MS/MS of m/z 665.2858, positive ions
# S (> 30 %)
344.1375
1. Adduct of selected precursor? [2M+Na]+
2. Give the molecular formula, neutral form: C19H19N3O2
3. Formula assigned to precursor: C38H38N6NaO4+
4. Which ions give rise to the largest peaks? 344.1375 C19H19N3NaO2+
5. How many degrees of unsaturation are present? 12
6. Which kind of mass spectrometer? Bruker timsTOF Pro 2
7. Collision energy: 40 eV
8. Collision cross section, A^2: 247.8
